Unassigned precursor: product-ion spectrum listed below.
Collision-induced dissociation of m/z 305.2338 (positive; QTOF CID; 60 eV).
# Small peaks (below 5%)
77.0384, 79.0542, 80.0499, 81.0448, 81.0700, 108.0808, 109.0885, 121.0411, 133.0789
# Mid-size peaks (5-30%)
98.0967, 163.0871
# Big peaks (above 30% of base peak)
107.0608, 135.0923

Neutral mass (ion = [M+H]+): 305.2338 - 1.0073 = 304.2265 Da.
Even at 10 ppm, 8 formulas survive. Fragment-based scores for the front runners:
C17H28N4O +0.7 ppm, 95%
C14H29FN4O2 -3.1 ppm, 14%
C15H33N2O2P -4.7 ppm, 10%
C16H33ClN2O -5.3 ppm, 9%
C10H25FN10 +5.8 ppm, 16%
C17H28N4O was retained as the molecular formula: +0.7 ppm, RDBE 6, best fragment agreement.
Top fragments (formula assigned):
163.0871 C9H11N2O+, loss of C8H18N2
135.0923 C8H11N2+, loss of C9H18N2O
108.0808 C7H10N+, loss of C10H19N3O
107.0608 C6H7N2+, loss of C11H22N2O
98.0967 C6H12N+, loss of C11H17N3O
Each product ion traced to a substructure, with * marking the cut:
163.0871 *C(=O)Cc1cnn2c1CCCC2
135.0923 *Cc1cnn2c1CCCC2
Verdict: CN(C)C1CCCN(C(=O)Cc2cnn3c2CCCC3)CC1 (formula C17H28N4O).
